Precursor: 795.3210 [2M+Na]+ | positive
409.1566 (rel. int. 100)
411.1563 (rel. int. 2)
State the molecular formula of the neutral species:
C21H26N2O3S
Instrument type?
Bruker timsTOF Pro 2
Collision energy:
40 eV
CCS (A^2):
267.9
